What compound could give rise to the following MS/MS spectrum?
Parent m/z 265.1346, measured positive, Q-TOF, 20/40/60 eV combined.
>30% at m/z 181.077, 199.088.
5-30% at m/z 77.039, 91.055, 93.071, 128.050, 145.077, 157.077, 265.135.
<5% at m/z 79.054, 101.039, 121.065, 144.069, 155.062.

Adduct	[M+H]+
Formula	C17H16N2O
Smiles	O=C(Nc1cccc2cccnc12)C1CC2C=CC1C2
